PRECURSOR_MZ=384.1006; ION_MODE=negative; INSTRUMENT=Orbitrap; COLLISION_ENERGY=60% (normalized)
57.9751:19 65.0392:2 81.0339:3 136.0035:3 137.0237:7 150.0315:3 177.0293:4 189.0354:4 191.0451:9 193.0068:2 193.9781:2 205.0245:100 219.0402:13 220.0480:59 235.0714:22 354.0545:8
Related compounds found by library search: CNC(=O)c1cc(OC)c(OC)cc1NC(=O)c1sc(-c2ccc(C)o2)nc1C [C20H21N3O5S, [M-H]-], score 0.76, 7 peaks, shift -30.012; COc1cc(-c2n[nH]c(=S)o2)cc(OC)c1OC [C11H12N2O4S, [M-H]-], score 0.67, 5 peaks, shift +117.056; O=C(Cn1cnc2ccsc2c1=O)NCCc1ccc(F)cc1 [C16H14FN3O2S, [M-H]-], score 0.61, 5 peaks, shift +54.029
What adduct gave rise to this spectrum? [M-H]-
Formula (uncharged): C19H19N3O4S
Candidate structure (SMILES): COc1cc(C(=O)Nc2nnc(Cc3ccccc3)s2)cc(OC)c1OC
